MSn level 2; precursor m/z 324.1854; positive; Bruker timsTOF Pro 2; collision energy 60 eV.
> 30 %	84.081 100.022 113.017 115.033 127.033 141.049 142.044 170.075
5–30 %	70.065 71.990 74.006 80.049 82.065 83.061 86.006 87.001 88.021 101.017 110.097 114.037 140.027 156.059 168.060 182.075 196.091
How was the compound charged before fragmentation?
[M+H]+
Elemental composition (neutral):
C15H25N5OS
Best-matching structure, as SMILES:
CCc1nsc(N2CCCN(C(C)C(=O)NC3CC3)CC2)n1
